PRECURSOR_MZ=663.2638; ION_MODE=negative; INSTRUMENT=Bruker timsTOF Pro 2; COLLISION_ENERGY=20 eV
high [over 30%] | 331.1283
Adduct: [2M-H]-
Formula: C15H19F3N2O3
